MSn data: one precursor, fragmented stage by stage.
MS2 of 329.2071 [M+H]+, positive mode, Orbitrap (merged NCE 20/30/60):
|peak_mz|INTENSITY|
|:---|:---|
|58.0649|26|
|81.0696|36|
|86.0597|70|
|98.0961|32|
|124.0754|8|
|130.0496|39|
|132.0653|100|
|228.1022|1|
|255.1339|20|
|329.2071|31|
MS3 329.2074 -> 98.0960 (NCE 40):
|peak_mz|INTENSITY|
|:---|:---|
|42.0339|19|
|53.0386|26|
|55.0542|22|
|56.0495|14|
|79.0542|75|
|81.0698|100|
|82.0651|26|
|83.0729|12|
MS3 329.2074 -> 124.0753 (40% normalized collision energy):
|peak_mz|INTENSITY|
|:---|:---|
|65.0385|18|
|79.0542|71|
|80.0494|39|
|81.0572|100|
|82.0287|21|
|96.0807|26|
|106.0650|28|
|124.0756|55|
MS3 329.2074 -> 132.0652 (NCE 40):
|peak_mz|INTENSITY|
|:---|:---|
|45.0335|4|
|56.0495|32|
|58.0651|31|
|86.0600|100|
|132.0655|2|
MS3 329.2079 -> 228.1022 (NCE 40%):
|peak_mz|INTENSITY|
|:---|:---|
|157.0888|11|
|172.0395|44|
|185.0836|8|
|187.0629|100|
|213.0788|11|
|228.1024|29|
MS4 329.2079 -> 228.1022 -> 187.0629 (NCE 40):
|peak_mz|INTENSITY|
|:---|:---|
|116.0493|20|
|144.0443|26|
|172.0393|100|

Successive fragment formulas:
C16H29N2O5+ -(C10H17NO5)-> C6H12N+
C16H29N2O5+ -(C9H19NO4)-> C7H10NO+
C16H29N2O5+ -(C11H19NO2)-> C5H10NO3+
Q: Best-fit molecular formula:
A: C16H28N2O5
Q: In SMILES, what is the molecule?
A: CCCCOC1CC(NC(=O)N2CCOC(C(=O)O)C2)C1(C)C
